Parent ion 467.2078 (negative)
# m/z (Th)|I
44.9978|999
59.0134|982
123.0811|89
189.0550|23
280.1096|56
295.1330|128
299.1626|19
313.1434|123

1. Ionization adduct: [M+HCOO]-
2. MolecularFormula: C23H31FO6
3. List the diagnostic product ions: 59.0134 = acetate or sugar cross-ring ion
4. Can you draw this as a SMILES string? CC(=O)OCC(=O)C1(O)CCC2C3CCC4=CC(=O)CCC4(C)C3(F)C(O)CC21C
5. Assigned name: Fludrocortisone acetate
6. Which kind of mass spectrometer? Orbitrap ID-X
7. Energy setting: NCE 60%
